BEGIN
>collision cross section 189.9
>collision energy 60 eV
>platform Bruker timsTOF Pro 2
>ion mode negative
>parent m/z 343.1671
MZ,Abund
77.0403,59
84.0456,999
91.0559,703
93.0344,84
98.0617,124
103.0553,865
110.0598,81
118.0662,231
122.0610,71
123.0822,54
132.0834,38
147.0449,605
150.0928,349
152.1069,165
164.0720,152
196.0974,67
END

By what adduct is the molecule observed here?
[M-H]-
Q: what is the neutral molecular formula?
C19H24N2O4
Structure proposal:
O=C(NC(Cc1ccccc1)C(=O)O)C1CCN(C(=O)C2CC2)CC1
